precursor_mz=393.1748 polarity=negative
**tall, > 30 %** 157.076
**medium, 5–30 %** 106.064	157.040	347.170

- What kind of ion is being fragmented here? [M+HCOO]-
- Which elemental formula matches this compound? C18H22F2N4O
- Determine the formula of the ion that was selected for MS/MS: C19H23F2N4O3-
- Which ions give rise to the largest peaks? 347.170 C18H21F2N4O-; 157.076 C10H9N2-; 106.064 C7H8N-
- Observed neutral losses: CH2O2 (formic acid from the adduct) to 347.170
- Identify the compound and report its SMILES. Cc1ccccc1-n1cc(C(=O)NC2CCN(CC(F)F)CC2)cn1
- Known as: N-[1-(2,2-difluoroethyl)piperidin-4-yl]-1-(2-methylphenyl)-1H-pyrazole-4-carboxamide
- Instrument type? Bruker timsTOF Pro 2
- Which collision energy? 40 eV
- Collision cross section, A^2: 197.3
